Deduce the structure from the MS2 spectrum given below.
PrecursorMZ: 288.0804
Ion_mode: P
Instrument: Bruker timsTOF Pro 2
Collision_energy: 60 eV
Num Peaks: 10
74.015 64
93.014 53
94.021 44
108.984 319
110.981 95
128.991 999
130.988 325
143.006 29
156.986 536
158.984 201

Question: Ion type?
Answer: [M+H]+
Question: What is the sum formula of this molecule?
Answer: C13H15ClFNO3
Question: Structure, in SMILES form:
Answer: COC1CC(CO)N(C(=O)c2ccc(Cl)cc2F)C1
